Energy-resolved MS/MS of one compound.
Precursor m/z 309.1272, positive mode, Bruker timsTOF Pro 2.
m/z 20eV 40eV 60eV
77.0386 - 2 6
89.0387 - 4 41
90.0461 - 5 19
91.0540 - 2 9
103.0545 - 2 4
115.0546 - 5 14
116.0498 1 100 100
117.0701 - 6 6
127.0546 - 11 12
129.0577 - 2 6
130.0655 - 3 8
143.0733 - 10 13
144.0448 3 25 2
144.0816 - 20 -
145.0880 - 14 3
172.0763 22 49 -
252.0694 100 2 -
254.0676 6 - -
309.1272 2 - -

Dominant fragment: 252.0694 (C12H14NO3S+) at low energy, 116.0498 (C8H6N+) at high energy.
{"adduct": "[M+H]+", "fragments": "252.0694 C12H14NO3S+, 172.0763 C11H10NO+, 144.0816 C10H10N+, 144.0448 C9H6NO+, 143.0733 C10H9N+, 127.0546 C10H7+, 116.0498 C8H6N+, 90.0461 C7H6+", "formula": "C15H20N2O3S", "smiles": "CS(=O)(=O)N(Cc1ccc(C(=O)NC2CC2)cc1)C1CC1", "name": "N-cyclopropyl-4-[(N-cyclopropylmethanesulfonamido)methyl]benzamide"}
